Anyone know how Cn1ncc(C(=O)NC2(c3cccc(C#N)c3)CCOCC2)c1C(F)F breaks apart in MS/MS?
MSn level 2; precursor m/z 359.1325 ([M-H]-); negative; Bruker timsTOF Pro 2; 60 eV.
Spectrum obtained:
small: 64.018	76.008	105.034	110.999	186.090	273.074	273.077. medium: 64.020	65.016	82.011	84.026	102.036	111.003	154.066	156.083	169.043. large: 91.031	111.037	131.043	138.011.
